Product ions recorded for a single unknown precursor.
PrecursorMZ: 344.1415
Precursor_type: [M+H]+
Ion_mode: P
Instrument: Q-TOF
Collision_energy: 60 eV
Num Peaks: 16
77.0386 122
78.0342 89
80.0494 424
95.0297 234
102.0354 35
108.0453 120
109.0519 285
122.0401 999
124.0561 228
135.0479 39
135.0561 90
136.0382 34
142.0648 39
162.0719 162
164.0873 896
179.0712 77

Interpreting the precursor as [M+H]+ gives M = 344.1415 - 1.0073, i.e. 343.1342 Da.
Accurate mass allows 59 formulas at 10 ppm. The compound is C18H18FN3O3 (+2.9 ppm, 11 rings plus double bonds).
Key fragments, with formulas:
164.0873 C10H11FN+, loss of C8H8N2O3
162.0719 C10H9FN+, loss of C8H10N2O3
124.0561 C7H7FN+, loss of C11H12N2O3
122.0401 C7H5FN+, loss of C11H14N2O3
109.0519 C6H7NO+, loss of C12H12FN2O2
95.0297 C6H4F+, loss of C12H15N3O3
80.0494 C5H6N+, loss of C13H13FN2O3
Fragment-to-structure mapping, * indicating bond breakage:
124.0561 *CN(*)c1ccccc1F
122.0401 *CN(*)c1ccccc1F
109.0519 *c1ccn(C)c(=O)c1
95.0297 *c1ccccc1F
We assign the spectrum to N-[1-(2-fluorophenyl)-2-oxopiperidin-3-yl]-1-methyl-2-oxo-1,2-dihydropyridine-4-carboxamide, formula C18H18FN3O3, SMILES c1(F)ccccc1N1CCCC(NC(=O)c2ccn(C)c(=O)c2)C1=O.
